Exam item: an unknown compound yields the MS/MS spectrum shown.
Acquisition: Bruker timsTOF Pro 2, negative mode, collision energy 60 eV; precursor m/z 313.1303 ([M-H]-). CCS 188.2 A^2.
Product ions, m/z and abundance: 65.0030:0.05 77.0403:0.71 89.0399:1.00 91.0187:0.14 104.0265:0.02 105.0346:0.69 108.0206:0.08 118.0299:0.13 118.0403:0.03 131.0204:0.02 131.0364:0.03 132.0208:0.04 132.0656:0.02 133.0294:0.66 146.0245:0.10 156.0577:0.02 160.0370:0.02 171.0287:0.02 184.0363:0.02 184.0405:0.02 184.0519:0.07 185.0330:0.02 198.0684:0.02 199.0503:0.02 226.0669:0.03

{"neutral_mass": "314.1379", "fragments": "146.0245 C8H4NO2-, 133.0294 C8H5O2-, 118.0403 C6H4N3-, 108.0206 C4H2N3O-, 105.0346 C7H5O-, 89.0399 C7H5-", "formula": "C16H18N4O3", "rdbe": "10", "smiles": "CN(C)CCn1ccc(NC(=O)c2coc3cc(O)ccc23)n1"}
